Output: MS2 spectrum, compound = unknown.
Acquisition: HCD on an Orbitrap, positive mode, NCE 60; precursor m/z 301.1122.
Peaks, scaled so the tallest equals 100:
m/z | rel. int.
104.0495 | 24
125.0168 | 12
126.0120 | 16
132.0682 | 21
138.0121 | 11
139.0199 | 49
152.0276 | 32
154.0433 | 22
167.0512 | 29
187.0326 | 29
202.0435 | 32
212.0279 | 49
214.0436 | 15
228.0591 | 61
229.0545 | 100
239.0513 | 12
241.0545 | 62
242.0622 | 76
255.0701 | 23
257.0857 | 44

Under [M+H]+, neutral M equals 301.1122 - 1.0073 = 300.1049 Da.
Even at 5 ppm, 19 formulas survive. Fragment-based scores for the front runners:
C10H19F2N2O4P -0.4 ppm, 84%
C9H15F3N4O4 +1.3 ppm, 92%
C15H16N4OS +1.5 ppm, 100%
C15H16N4OS was retained as the molecular formula: +1.5 ppm, RDBE 10, best fragment agreement.
Which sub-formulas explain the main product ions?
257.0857 C13H13N4S+, loss of C2H4O
255.0701 C13H11N4S+, loss of C2H6O
241.0545 C12H9N4S+, loss of C3H8O
229.0545 C11H9N4S+, loss of C4H8O
214.0436 C11H8N3S+, loss of C4H9NO
212.0279 C11H6N3S+, loss of C4H11NO
138.0121 C5H4N3S+, loss of C10H13NO
Interpreted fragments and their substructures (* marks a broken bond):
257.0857 *N(CC)c1ncnc2c(-c3ccccc3)nsc12
255.0701 *N(CC)c1ncnc2c(-c3ccccc3)nsc12
229.0545 *N(*)c1ncnc2c(-c3ccccc3)nsc12
214.0436 *c1ncnc2c(-c3ccccc3)nsc12
Conclusion: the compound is CCN(CCO)c1ncnc2c(-c3ccccc3)nsc12, formula C15H16N4OS.
